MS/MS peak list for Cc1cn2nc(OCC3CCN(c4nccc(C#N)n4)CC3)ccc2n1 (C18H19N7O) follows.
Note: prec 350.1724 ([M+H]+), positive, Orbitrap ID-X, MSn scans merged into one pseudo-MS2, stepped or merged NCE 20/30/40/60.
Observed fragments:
201.113	100
133.051	18
150.066	15
350.172	11
147.066	9
173.082	6
69.070	5
159.066	4
41.039	3
122.035	2
